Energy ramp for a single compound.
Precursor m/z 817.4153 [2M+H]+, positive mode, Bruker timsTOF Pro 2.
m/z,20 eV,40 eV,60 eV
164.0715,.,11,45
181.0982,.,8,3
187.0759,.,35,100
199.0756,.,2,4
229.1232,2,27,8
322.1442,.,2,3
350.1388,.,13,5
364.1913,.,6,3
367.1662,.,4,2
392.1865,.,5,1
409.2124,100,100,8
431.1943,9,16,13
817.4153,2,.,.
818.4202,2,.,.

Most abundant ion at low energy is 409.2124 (C24H29N2O4+); at high energy it is 187.0759 (C12H11O2+).
Q: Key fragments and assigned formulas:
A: 409.2124 C24H29N2O4+; 350.1388 C21H20NO4+; 229.1232 C15H17O2+; 187.0759 C12H11O2+; 164.0715 C9H10NO2+
Q: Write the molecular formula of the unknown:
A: C24H28N2O4
Q: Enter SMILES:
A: CC(C)c1ccc2c(c1)C1(CCO2)CC1C(=O)NCc1cccc(OCC(N)=O)c1
